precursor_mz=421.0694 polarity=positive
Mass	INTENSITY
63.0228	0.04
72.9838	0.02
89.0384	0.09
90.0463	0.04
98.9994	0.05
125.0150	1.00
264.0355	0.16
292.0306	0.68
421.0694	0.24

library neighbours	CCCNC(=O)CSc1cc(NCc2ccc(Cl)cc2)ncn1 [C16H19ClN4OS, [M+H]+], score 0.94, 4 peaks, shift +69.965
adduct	[M+H]+
candidate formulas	C19H15ClF2N4OS (-0.5 ppm), C18H17Cl2F3N2O2 (+0.5 ppm), C17H11F3N6O2S (+1.2 ppm), C13H13N10O3PS (-2.2 ppm), C12H18ClF5O8 (+2.6 ppm); 149 CHNOPSFCl formulas within 5 ppm
formula	C19H15ClF2N4OS
precursor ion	C19H16ClF2N4OS+
fragments	292.0306 C13H11ClN3OS+, 264.0355 C12H11ClN3S+, 125.0150 C7H6Cl+, 89.0384 C7H5+
smiles	O=C(CSc1cc(NCc2ccc(Cl)cc2)ncn1)Nc1cc(F)ccc1F
instrument	Orbitrap ID-X, MSn scans merged into one pseudo-MS2
collision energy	NCE 20/30/40/60 merged
